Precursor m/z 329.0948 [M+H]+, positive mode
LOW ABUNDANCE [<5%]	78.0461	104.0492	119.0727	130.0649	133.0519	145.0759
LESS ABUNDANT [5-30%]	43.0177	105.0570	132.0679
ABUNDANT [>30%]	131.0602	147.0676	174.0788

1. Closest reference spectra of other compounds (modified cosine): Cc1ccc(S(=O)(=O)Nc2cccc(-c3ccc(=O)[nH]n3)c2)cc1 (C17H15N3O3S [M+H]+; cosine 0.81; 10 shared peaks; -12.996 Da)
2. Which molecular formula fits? C17H16N2O3S
3. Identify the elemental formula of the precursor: C17H17N2O3S+
4. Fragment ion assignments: 174.0788 C10H10N2O+; 132.0679 C8H8N2+; 131.0602 C8H7N2+; 130.0649 C9H8N+; 78.0461 C6H6+
5. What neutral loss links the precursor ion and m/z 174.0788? C7H7O2S
6. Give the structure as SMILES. Cc1ncc(-c2ccc(NS(=O)(=O)c3ccccc3C)cc2)o1
7. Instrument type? Orbitrap ID-X
8. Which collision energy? NCE 60
